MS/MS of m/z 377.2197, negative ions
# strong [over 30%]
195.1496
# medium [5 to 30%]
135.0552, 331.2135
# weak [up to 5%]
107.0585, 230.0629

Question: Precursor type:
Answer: [M+HCOO]-
Question: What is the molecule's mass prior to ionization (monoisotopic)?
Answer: 332.2212
Question: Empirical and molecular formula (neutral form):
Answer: C18H28N4O2
Question: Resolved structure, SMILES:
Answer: Cc1n[nH]c(C)c1CC(=O)N1CCCC(NC(=O)C2CCCC2)C1
Question: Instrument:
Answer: Bruker timsTOF Pro 2
Question: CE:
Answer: 40 eV
Question: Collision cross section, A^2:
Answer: 189.3
